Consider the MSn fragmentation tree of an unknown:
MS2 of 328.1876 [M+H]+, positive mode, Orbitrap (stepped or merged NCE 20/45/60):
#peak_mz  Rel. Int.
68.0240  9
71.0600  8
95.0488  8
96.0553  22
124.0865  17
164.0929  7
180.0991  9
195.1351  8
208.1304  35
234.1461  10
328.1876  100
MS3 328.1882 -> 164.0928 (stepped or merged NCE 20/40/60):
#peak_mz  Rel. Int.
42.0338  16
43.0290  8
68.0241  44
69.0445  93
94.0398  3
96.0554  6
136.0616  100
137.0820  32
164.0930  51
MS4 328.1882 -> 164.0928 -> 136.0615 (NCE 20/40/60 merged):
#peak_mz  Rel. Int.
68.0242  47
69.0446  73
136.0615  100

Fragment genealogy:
C16H22N7O+ -(C9H12N2O)-> C7H10N5+ -(C2H4)-> C5H6N5+
Q: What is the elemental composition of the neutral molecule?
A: C16H21N7O
Q: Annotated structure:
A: CCNc1nc(NCC)nc(N(C#N)CCOc2ccccc2)n1
Q: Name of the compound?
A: 4,6-bis(ethylamino)-1,3,5-triazin-2-yl(2-phenoxyethyl)cyanamide
